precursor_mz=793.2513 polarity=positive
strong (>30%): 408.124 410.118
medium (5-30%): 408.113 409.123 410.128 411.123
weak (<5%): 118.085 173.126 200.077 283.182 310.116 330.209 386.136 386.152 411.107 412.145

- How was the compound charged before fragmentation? [2M+Na]+
- So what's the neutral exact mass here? 385.1306
- What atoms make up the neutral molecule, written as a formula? C19H20ClN5O2
- What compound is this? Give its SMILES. CC(C)CNC(=O)c1ccc(NC(=O)c2cnc3c(cnn3C)c2)cc1Cl
- Which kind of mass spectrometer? Bruker timsTOF Pro 2
- CE: 20/40/60 eV combined
